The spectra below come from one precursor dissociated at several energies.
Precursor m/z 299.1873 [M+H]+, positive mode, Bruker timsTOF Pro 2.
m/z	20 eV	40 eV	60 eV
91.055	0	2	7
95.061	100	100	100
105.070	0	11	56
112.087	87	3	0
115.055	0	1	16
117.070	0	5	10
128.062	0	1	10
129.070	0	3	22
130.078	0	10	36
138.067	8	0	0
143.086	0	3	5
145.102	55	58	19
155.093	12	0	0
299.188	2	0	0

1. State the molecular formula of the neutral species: C17H22N4O
2. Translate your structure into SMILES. Cc1ccc2c(c1)C(NC(=O)NCc1cn(C)cn1)C(C)C2
